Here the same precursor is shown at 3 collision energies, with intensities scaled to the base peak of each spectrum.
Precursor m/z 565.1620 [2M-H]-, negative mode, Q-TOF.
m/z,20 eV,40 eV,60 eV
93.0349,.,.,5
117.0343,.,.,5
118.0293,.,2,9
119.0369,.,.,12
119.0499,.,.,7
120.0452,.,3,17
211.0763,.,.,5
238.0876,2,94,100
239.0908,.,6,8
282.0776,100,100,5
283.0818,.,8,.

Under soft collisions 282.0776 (C16H12NO4-) leads; under hard collisions 238.0876 (C15H12NO2-) leads.
Q: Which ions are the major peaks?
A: 282.0776 C16H12NO4-; 238.0876 C15H12NO2-; 120.0452 C7H6NO-
Q: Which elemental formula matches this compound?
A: C16H13NO4
Q: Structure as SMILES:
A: O=C(O)c1cccc(C(=O)NC2COc3ccccc32)c1
